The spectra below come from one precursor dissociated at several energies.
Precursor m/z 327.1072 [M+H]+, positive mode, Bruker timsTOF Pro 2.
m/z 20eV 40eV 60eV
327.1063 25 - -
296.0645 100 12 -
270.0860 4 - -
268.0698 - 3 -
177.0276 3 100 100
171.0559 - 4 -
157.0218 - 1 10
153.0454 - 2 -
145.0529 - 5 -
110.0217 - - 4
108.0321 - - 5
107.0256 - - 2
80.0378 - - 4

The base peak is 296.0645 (C13H9F3N3O2+) when the collision energy is low and 177.0276 (C6H4F3N2O+) when it is high.
1. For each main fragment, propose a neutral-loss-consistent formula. 296.0645 C13H9F3N3O2+; 177.0276 C6H4F3N2O+
2. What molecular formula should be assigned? C14H13F3N4O2
3. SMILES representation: CNC(=O)c1cccc(NC(=O)c2cnn(CC(F)(F)F)c2)c1
4. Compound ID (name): N-[3-(methylcarbamoyl)phenyl]-1-(2,2,2-trifluoroethyl)-1H-pyrazole-4-carboxamide
